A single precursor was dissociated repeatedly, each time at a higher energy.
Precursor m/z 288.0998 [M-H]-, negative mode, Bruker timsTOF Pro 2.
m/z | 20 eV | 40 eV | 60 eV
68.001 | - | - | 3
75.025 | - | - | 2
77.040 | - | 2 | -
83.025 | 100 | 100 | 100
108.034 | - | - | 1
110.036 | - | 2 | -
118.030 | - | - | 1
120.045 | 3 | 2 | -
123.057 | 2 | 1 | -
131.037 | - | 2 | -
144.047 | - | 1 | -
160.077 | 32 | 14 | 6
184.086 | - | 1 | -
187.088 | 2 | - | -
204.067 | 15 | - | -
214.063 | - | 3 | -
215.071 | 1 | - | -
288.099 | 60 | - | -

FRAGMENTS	204.067 C11H10NO3-; 160.077 C10H10NO-; 83.025 C3H3N2O-
FORMULA	C14H15N3O4
SMILES	N(C(=O)c1cccc(C(=O)O)c1)C(CC)c1noc(C)n1
